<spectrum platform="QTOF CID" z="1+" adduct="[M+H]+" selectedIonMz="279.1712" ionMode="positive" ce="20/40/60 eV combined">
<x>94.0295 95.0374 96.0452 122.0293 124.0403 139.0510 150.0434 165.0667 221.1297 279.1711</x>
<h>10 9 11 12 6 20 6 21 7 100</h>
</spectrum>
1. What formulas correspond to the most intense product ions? 165.0667 C8H9N2O2+; 139.0510 C6H7N2O2+; 96.0452 C5H6NO+
2. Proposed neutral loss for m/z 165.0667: C7H14O
3. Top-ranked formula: C15H22N2O3
4. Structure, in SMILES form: CCC1(CC)C(NC(=O)c2cncc(O)c2)CC1OC
